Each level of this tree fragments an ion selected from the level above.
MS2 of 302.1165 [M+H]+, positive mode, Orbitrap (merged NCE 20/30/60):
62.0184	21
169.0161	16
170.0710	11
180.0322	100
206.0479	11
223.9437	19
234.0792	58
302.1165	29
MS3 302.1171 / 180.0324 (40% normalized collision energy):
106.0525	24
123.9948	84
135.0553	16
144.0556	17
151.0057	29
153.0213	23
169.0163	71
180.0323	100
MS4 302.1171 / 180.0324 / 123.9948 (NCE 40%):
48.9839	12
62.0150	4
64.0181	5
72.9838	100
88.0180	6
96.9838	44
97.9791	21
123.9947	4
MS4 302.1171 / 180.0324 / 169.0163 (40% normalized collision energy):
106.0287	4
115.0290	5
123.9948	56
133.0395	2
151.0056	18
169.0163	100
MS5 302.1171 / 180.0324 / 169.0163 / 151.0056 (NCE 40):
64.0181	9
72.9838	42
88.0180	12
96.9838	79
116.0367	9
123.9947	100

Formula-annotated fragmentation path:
C15H17ClN5+, minus C7H10N2 gives C8H7ClN3+, minus C2H4N2 gives C6H3ClN+
Formula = C15H16ClN5
Smiles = N1(c2nc(C)c(C#N)cc2Cl)CCC(n2ccnc2)CC1
